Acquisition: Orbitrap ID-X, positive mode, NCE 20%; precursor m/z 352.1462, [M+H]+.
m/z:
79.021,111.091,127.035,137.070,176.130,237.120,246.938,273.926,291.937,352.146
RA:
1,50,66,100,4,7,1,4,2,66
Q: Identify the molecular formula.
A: C17H19F2N3O3
Q: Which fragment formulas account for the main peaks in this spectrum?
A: 137.070 C7H9N2O+, 127.035 C7H5F2+, 111.091 C6H11N2+
Q: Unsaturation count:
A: 9
Q: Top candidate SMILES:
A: Cc1nn(C)c(C)c1C(=O)N(CCC(=O)O)Cc1ccc(F)c(F)c1
